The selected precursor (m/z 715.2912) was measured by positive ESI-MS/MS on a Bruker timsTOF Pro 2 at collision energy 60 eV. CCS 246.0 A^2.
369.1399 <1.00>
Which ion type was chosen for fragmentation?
[2M+Na]+
Mass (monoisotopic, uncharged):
346.1504
Formula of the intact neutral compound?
C16H21F3N2O3
